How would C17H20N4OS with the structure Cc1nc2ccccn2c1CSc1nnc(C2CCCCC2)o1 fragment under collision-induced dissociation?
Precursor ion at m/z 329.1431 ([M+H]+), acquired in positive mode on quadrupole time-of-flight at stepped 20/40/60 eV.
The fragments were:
78.034;11%
131.061;6% = C8H7N2+
132.069;5% = C8H8N2+
133.077;10% = C8H9N2+
145.077;100% = C9H9N2+
158.072;11%
160.087;8%
329.144;61% = C17H21N4OS+
